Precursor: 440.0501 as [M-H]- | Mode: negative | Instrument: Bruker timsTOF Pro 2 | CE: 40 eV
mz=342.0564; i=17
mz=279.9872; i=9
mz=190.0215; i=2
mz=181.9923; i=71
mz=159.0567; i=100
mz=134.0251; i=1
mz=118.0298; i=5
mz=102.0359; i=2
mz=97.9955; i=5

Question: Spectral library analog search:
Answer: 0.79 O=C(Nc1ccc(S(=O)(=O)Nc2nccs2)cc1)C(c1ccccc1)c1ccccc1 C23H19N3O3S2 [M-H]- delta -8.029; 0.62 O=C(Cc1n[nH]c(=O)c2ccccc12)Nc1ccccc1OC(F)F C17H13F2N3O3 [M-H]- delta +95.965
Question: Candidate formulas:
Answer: C19H15N5O4S2 (+1.9 ppm), C19H16ClN7S2 (-5.3 ppm), C21H19ClF3NS2 (-5.8 ppm); 316 CHNOPSFCl formulas within 10 ppm
Question: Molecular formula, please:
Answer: C19H15N5O4S2
Question: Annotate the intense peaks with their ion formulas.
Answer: 342.0564 C16H12N3O4S-, 279.9872 C10H6N3O3S2-, 181.9923 C7H4NO3S-, 159.0567 C9H7N2O-, 97.9955 C3H2N2S-
Question: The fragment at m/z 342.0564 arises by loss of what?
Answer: C3H2N2S
Question: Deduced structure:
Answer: O=C(Cc1n[nH]c(=O)c2ccccc12)Nc1ccc(S(=O)(=O)Nc2nccs2)cc1
Question: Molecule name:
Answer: 2-(4-oxo-3,4-dihydrophthalazin-1-yl)-N-{4-[(1,3-thiazol-2-yl)sulfamoyl]phenyl}acetamide
